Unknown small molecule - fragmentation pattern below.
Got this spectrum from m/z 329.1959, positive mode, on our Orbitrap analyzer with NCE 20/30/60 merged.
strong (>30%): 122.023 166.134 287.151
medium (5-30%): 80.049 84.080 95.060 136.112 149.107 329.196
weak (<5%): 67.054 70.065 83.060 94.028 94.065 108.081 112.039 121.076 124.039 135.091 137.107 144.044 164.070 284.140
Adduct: [M+H]+
Neutral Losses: C3H6 (propene) to 287.151
Formula: C18H24N4O2
Rdbe: 9
Smiles: CC(C)Oc1ccc(C(=O)N2CCCC(c3cnn(C)c3)C2)cn1
